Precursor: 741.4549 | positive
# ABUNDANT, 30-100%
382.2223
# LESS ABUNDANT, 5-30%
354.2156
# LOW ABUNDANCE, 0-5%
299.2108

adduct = [2M+Na]+
neutral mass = 359.2321
formula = C19H29N5O2
smiles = CC1CC(C(=O)N2CCC3(CCC3)C(CNC(=O)c3cn(C)nn3)C2)C1
instrument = Bruker timsTOF Pro 2
collision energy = 60 eV
ccs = 273.8
